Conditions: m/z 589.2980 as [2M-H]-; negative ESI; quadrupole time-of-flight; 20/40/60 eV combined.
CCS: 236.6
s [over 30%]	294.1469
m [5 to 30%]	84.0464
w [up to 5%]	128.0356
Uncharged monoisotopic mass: 295.1532
Based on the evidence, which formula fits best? C14H21N3O4
Structure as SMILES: COCCn1nc(C)c(CNC(=O)C2CC2C(=O)O)c1C
